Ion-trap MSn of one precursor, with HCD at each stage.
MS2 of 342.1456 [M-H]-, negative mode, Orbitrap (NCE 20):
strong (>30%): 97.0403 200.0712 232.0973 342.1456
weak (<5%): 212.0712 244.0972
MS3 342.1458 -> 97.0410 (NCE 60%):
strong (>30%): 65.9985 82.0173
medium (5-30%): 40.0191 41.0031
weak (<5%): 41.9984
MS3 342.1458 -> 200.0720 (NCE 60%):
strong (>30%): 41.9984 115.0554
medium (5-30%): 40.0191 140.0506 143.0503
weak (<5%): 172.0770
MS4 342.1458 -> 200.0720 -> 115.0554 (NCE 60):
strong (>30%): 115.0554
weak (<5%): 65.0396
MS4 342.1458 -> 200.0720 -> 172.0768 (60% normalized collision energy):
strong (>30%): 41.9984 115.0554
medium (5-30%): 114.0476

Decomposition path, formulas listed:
C18H20N3O4- -(C14H15NO3)-> C4H5N2O-
C18H20N3O4- -(C6H10N2O2)-> C12H10NO2- -(C3H3NO2)-> C9H7-
C18H20N3O4- -(C6H10N2O2)-> C12H10NO2- -(CO)-> C11H10NO-
FORMULA: C18H21N3O4
SMILES: COC(=O)C(Cc1c[nH]n(C)c1=O)NC(=O)C1Cc2ccccc2C1
